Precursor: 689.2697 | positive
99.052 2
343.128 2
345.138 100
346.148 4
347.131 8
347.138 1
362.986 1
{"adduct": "[2M+H]+", "formula": "C17H20N4O2S", "name": "1-[(1-{thieno[2,3-c]pyridine-2-carbonyl}piperidin-4-yl)methyl]imidazolidin-2-one", "smiles": "O=C1NCCN1CC1CCN(C(=O)c2cc3ccncc3s2)CC1", "instrument": "Bruker timsTOF Pro 2", "collision_energy": "40 eV", "ccs": "260.3"}
